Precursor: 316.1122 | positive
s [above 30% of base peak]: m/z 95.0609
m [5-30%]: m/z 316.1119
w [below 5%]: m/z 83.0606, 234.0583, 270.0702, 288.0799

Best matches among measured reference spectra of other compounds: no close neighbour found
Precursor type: [M+H]+
Calc. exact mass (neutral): 315.1041
Formula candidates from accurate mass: C10H23Cl2N5S (-0.6 ppm), C16H17N3O2S (+2.5 ppm), C15H19ClFNO3 (+3.7 ppm); 49 CHNOPSFCl formulas within 10 ppm
Predicted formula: C16H17N3O2S
Which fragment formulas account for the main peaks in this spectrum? 95.0609 C5H7N2+
Groups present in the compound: ester; aniline nitrogen; benzene ring; thiophene; imidazole
Assigned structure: CCOC(=O)c1cc2cc(NCc3nccn3C)ccc2s1
MS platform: Bruker timsTOF Pro 2
Which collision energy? 20 eV
Collision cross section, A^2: 183.6
